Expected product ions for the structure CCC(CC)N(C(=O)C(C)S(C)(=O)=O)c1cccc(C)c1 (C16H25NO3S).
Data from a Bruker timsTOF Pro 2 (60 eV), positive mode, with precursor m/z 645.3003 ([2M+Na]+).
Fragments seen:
Weak: 264.0650; 136.0737 [C6H11NNaO+]. Medium: 254.1516 [C15H21NNaO+]. Strong: 334.1456 [C16H25NNaO3S+].
CCS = 257.9
